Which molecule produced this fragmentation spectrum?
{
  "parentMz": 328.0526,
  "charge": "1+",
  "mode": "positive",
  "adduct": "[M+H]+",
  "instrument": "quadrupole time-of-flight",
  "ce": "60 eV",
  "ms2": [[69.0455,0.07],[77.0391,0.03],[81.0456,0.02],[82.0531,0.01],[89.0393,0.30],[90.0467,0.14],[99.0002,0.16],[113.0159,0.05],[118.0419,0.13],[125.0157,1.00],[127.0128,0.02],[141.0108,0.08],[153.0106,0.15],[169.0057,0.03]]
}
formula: C13H14ClN3O3S
smiles: c1(S(=O)(=O)NCCn2ccnc2)cc(Cl)cc2c1OCC2
